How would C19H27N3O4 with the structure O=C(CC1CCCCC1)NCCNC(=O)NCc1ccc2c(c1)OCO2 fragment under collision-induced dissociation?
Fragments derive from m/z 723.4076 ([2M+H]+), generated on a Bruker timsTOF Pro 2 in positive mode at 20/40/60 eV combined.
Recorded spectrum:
{"ms2": {"87.056": [2, "C3H7N2O+"], "135.045": [69, "C8H7O2+"], "152.071": [2, "C8H10NO2+"], "168.139": [15, "C10H18NO+"], "185.166": [28, "C10H21N2O+"], "211.145": [5, "C11H19N2O2+"], "362.208": [100, "C19H28N3O4+"]}}
